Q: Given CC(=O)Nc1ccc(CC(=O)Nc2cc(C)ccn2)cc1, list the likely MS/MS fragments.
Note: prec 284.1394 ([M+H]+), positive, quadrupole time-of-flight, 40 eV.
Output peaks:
m/z (Th),Int. [%],Ion
92.0496,22,C6H6N+
106.0655,76,C7H8N+
109.0764,100,C6H9N2+
148.0766,5,C9H10NO+
CCS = 167.1
